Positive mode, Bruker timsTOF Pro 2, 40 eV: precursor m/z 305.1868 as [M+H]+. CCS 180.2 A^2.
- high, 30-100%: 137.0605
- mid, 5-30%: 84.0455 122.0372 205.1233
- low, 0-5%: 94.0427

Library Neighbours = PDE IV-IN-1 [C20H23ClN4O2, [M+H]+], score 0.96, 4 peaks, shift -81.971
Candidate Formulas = C17H24N2O3 (+2.7 ppm), C17H24F4 (-6.2 ppm), C12H24F4N2O2 (+7.0 ppm); 16 CHNOPSFCl formulas within 10 ppm
Formula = C17H24N2O3
Fragments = 205.1233 C13H17O2+; 137.0605 C8H9O2+; 122.0372 C7H6O2+; 94.0427 C6H6O+; 84.0455 C4H6NO+
Groups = methoxy; urea; benzene ring
Name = N-{[3-(cyclopentyloxy)-4-methoxyphenyl]methyl}azetidine-1-carboxamide
Smiles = COc1ccc(CNC(=O)N2CCC2)cc1OC1CCCC1
